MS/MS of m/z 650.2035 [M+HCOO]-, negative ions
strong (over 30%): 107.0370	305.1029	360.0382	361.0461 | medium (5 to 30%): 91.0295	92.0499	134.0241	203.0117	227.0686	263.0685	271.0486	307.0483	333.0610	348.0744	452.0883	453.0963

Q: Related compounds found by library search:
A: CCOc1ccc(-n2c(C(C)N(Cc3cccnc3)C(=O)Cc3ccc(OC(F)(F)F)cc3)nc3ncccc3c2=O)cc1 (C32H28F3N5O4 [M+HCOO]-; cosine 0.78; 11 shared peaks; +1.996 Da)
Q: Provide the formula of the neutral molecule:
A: C32H27F4N5O3
Q: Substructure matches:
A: amide, benzene ring, pyridine, pyrimidine, trifluoromethyl, aryl fluoride
Q: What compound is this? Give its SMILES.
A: CCOc1ccc(-n2c(C(C)N(Cc3cccnc3)C(=O)Cc3ccc(F)c(C(F)(F)F)c3)nc3ncccc3c2=O)cc1
Q: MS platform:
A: Orbitrap ID-X
Q: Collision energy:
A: NCE 60%
